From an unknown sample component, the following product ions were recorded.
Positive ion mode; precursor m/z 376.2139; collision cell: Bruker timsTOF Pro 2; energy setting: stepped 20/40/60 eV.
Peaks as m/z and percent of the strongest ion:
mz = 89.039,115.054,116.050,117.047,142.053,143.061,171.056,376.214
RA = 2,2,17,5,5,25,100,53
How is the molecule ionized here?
[M+H]+
MolecularFormula:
C22H25N5O
Assigned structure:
CCN1CCN(c2ccccc2NC(=O)c2ccc(-n3cccn3)cc2)CC1
